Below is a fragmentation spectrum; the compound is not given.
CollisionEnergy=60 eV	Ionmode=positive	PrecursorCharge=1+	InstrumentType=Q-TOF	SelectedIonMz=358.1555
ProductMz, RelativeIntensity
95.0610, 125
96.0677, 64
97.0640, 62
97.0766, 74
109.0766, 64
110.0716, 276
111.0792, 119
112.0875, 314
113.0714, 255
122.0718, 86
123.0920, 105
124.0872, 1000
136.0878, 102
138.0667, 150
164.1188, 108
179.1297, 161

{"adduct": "[M+H]+", "neutral_mass": "357.1471", "precursor_ion": "C14H24N5O4S+", "fragments": "179.1297 C9H15N4+; 164.1188 C9H14N3+; 138.0667 C6H8N3O+; 124.0872 C6H10N3+; 113.0714 C5H9N2O+; 112.0875 C5H10N3+; 110.0716 C5H8N3+; 95.0610 C5H7N2+", "formula": "C14H23N5O4S", "rdbe": "6", "groups": "lactam, sulfonamide, morpholine, pyrazole", "smiles": "Cc1cc(N2CCCC(NS(=O)(=O)N3CCOCC3)C2=O)n(C)n1"}
